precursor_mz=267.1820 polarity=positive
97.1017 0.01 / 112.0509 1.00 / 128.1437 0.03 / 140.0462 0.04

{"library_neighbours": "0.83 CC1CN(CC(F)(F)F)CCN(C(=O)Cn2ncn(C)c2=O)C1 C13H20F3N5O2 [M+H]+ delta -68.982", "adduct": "[M+H]+", "formula": "C13H22N4O2", "precursor_ion": "C13H23N4O2+", "fragments": "140.0462 C5H6N3O2+; 112.0509 C4H6N3O+", "rdbe": "5", "smiles": "N(C)(CC1CCCCC1)C(=O)Cn1cnn(C)c1=O", "instrument": "Bruker timsTOF Pro 2", "collision_energy": "40 eV", "ccs": "163.4"}
